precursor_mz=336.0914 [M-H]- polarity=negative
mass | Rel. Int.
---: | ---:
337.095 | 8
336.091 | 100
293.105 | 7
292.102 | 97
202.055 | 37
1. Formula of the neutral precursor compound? C16H19NO5S
2. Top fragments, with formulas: 292.102 C15H18NO3S-; 202.055 C8H12NO3S-
3. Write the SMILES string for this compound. Cc1ccc(S(=O)(=O)N2CC3C4CCC(O4)C3C2)cc1C(=O)O
4. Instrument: Bruker timsTOF Pro 2
5. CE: 20 eV
6. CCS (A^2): 171.4
